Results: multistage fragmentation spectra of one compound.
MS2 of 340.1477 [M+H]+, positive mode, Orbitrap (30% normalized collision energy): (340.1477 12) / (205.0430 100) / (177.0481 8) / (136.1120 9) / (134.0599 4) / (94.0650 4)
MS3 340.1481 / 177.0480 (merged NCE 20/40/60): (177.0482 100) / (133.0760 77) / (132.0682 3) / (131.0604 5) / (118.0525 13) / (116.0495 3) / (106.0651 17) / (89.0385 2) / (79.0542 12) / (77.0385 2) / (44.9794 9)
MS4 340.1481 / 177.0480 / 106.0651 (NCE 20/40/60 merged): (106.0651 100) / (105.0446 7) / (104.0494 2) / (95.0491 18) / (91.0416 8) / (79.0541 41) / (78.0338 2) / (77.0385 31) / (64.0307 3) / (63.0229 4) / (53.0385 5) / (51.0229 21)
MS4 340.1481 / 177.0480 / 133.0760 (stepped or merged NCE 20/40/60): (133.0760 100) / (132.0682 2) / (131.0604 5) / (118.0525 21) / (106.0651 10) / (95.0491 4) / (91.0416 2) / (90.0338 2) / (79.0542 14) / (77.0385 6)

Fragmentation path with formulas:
C19H22N3OS+, minus C10H13NO gives C9H9N2S+, minus C2HNS gives C7H8N+
C19H22N3OS+, minus C10H13NO gives C9H9N2S+, minus CS gives C8H9N2+
What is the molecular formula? C19H21N3OS. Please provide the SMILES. Cc1cccc2[nH]c(SCC(=O)N(c3ccccc3)C(C)C)nc12.
